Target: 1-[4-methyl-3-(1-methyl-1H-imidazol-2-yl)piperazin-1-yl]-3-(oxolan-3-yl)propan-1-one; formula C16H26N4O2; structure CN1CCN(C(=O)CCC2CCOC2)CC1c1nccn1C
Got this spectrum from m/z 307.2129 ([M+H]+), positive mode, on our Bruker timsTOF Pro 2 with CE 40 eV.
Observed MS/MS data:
strong (>30%): 83.061 [C4H7N2+] 98.085 [C5H10N2+] 99.092 [C5H11N2+] 225.160 [C12H21N2O2+]
medium (5-30%): 70.066 [C4H8N+] 81.070 [C6H9+] 83.049 [C5H7O+] 97.076 [C5H9N2+] 109.065 [C7H9O+]
weak (<5%): 79.054 [C6H7+] 124.088 [C6H10N3+] 127.077 [C7H11O2+]
